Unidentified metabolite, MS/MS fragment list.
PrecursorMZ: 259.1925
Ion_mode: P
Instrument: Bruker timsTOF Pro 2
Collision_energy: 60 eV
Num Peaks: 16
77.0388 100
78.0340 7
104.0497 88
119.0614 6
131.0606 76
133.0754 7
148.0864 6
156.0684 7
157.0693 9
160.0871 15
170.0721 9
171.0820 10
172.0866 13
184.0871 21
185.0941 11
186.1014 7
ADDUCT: [M+H]+
FORMULA: C15H22N4
SMILES: N(C)(CC)C1CCN(c2cc(C)nc(C)c2C#N)C1
NAME: 4-{3-[ethyl(methyl)amino]pyrrolidin-1-yl}-2,6-dimethylpyridine-3-carbonitrile
